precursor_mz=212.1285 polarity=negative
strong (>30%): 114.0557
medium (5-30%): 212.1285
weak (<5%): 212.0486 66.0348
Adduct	[M-H]-
Candidate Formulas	C11H19NO3 (-3.4 ppm)
Formula	C11H19NO3
Precursor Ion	C11H18NO3-
Fragments	114.0557 C5H8NO2-
Smiles	CC(C)(C)CC(=O)N1CCCC1C(=O)O
Instrument	Orbitrap ID-X, MSn scans merged into one pseudo-MS2
Collision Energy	stepped or merged NCE 20/30/40/60
